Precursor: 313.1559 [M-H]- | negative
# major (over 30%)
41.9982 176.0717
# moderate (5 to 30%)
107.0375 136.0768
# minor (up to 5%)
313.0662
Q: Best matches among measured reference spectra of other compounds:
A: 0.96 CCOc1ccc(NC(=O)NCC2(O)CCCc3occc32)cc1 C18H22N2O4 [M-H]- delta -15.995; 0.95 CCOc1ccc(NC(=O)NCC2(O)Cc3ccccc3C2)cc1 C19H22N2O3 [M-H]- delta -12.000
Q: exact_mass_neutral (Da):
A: 314.1630
Q: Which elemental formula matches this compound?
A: C18H22N2O3
Q: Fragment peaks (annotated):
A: 176.0717 C10H10NO2-, 107.0375 C6H5NO-, 41.9982 CNO-
Q: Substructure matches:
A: alcohol, urea, benzene ring
Q: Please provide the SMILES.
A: c1cc(OCC)ccc1NC(=O)NCC(C)(O)c1ccccc1
Q: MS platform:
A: Orbitrap ID-X
Q: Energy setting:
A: NCE 20
